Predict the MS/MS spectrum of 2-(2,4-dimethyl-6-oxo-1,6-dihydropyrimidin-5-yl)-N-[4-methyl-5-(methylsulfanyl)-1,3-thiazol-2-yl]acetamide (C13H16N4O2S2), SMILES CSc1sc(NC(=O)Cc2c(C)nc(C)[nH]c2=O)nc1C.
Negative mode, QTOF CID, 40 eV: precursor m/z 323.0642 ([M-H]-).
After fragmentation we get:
112.0094; 71 (C4H4N2S-)
135.0563; 508 (C7H7N2O-)
143.9818; 999 (C4H4N2S2-)
159.0055; 68 (C5H7N2S2-)
163.0514; 945 (C8H7N2O2-)
